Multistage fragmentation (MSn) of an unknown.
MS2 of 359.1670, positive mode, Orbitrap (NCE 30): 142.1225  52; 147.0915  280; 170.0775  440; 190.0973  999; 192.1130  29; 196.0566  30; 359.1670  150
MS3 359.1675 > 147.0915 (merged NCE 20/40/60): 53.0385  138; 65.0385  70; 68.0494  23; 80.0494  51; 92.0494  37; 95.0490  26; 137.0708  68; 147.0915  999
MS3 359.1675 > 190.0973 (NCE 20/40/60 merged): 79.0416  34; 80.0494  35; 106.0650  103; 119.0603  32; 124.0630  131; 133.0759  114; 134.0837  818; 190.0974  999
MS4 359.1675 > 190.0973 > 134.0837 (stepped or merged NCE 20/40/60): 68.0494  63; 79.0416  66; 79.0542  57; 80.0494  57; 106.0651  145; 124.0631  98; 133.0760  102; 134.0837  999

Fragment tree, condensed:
C19H21F2N4O+ -(C10H10F2N2O)-> C9H11N2+
C19H21F2N4O+ -(C9H9F2N)-> C10H12N3O+ -(C2H2NO)-> C8H10N2+
So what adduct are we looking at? [M+H]+. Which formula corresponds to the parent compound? C19H20F2N4O. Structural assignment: O=C(NCCc1cnc(C2CC2)nc1)N1CCc2c(F)ccc(F)c2C1.
